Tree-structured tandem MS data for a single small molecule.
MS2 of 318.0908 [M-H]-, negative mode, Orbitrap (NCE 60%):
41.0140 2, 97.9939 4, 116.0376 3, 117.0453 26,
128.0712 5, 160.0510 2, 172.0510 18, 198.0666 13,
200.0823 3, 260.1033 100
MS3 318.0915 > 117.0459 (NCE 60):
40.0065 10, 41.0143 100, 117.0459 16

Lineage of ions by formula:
C15H16N3O3S- -(C8H11NO3S)-> C7H5N2-
formula: C15H17N3O3S
smiles: O=C(NCC1COCCO1)c1cccc(Nc2nccs2)c1
